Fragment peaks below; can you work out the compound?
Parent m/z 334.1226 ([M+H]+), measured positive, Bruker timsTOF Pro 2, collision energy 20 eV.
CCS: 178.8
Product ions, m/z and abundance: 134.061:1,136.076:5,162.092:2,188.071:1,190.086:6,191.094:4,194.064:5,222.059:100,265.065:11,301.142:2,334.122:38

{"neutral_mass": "333.1147", "fragments": "222.059 C11H12NO2S+; 194.064 C10H12NOS+; 191.094 C11H13NO2+; 190.086 C11H12NO2+; 136.076 C8H10NO+", "formula": "C16H19N3O3S", "rdbe": "9", "groups": "lactam; methoxy; thioether; benzene ring", "smiles": "CCCc1nnc(SC2CCN(c3ccccc3OC)C2=O)o1", "name": "1-(2-methoxyphenyl)-3-[(5-propyl-1,3,4-oxadiazol-2-yl)sulfanyl]pyrrolidin-2-one"}
